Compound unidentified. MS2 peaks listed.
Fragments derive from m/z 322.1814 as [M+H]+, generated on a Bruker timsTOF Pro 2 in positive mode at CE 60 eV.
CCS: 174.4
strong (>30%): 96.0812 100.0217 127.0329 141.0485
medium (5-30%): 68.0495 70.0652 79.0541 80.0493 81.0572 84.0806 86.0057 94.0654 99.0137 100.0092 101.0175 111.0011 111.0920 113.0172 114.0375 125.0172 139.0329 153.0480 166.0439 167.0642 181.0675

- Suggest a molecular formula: C14H23N7S
- Annotation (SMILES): CCCCn1nnnc1CN1CCN(c2nccs2)C(C)C1
